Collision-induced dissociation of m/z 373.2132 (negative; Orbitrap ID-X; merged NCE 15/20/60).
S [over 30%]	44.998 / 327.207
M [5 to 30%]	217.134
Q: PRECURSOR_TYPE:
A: [M+HCOO]-
Q: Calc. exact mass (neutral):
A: 328.2151
Q: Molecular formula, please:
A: C20H28N2O2
Q: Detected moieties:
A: amide; benzene ring
Q: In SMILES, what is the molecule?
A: O=C(Nc1ccc(C(=O)N2CCCCCC2)cc1)C1CCCCC1
